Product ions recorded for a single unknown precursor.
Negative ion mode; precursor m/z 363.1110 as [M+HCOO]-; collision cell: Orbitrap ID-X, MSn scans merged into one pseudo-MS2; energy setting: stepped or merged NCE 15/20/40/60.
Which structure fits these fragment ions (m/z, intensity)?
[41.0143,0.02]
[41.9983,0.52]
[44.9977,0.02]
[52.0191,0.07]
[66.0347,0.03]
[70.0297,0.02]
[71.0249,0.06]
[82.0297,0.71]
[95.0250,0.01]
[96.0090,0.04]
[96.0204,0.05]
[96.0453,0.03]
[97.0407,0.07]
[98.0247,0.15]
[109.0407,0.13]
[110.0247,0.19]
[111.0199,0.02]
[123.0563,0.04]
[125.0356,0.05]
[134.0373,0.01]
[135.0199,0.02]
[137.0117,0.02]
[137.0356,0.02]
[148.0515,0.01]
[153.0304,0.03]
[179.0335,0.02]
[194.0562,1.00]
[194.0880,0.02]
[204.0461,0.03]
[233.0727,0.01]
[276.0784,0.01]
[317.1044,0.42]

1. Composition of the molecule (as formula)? C15H15FN4O3
2. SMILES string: Cc1noc(CNC(=O)C2CC(=O)N(c3ccc(F)cc3)C2)n1
